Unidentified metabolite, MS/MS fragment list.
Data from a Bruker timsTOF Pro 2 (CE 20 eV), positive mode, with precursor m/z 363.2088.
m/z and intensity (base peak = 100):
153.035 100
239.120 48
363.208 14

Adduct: [M+H]+
Neutral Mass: 362.2006
Precursor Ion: C20H28FN2O3+
Fragments: 239.120 C12H16FN2O2+, 153.035 C8H6FO2+
Formula: C20H27FN2O3
Rdbe: 8
Groups: amide, methoxy, benzene ring, piperazine, aryl fluoride
Smiles: COc1ccc(C(=O)N2CCN(C(=O)CCC3CCCC3)CC2)c(F)c1
